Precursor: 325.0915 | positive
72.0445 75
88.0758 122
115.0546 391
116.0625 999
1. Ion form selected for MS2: [M+H]+
2. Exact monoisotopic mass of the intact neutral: 324.0837
3. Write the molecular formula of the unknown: C15H21BrN2O
4. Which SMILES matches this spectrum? CC(CC(=O)N(C)C)NC1CCc2c(Br)cccc21
5. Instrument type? Bruker timsTOF Pro 2
6. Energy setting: 60 eV
7. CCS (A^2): 169.1
